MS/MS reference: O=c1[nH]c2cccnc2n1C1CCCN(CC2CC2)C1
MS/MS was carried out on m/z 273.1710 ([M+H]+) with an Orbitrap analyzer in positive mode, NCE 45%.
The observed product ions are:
55.054|512
56.049|31
82.065|24
84.081|702
96.081|61
110.096|115
136.050|190
136.112|20
138.128|999
190.097|40
219.124|65
273.172|40
